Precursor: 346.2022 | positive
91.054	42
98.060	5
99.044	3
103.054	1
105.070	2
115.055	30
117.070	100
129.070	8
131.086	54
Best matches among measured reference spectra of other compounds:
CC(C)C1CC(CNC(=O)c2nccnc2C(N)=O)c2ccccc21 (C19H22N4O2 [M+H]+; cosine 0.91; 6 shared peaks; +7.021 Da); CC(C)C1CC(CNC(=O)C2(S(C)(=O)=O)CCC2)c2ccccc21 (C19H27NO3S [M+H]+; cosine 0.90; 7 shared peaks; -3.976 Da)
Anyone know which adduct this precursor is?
[M+H]+
MolecularFormula:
C20H27NO4
Any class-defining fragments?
91.054 = benzyl/tropylium
Moieties:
carboxylic acid; amide; benzene ring
Structure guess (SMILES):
CC1(C)CCc2ccccc2C(NC(=O)C2(C(=O)O)CCOCC2)C1
Identify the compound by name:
4-({7,7-dimethyl-6,7,8,9-tetrahydro-5H-benzo[7]annulen-5-yl}carbamoyl)oxane-4-carboxylic acid
Instrument:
Bruker timsTOF Pro 2
Collision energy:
60 eV
Collision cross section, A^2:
184.5
